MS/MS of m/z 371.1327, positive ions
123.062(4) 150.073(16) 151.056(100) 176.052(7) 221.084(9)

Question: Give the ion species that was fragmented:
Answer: [M+H]+
Question: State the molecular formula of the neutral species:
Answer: C19H16F2N4O2
Question: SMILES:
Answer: Cc1cc(F)ccc1-n1cc(C(=O)NC2CCOc3ccc(F)cc32)nn1
Question: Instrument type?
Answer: Bruker timsTOF Pro 2
Question: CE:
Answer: 20 eV
Question: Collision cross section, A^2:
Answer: 274.6
